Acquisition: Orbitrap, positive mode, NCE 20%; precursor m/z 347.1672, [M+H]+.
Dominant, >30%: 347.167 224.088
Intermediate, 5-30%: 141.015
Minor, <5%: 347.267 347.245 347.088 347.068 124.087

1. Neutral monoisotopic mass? 346.1605
2. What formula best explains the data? C18H20F2N4O
3. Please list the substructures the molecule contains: amide; benzene ring; piperidine; pyrimidine; aryl fluoride
4. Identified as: N-[1-(2,6-difluorobenzoyl)piperidin-3-yl]-N,5-dimethylpyrimidin-2-amine
5. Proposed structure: Cc1cnc(N(C)C2CCCN(C(=O)c3c(F)cccc3F)C2)nc1
